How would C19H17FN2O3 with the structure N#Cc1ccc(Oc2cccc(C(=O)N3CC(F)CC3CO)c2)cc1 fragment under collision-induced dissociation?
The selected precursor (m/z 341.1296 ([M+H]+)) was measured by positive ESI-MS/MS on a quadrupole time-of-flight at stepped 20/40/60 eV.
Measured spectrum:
102.0721:453 139.0551:207 140.0504:446 166.0660:831 194.0607:172 222.0556:999 323.1195:54 341.1301:262
